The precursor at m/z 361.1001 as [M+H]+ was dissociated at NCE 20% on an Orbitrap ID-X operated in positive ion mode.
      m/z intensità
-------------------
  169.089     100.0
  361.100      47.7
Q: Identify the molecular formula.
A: C21H16N2O2S
Q: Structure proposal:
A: O=S(=O)(Nc1ccc(-c2ccccc2)cc1)c1cccc2cccnc12
Q: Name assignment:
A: N-(biphenyl-4-yl)quinoline-8-sulfonamide
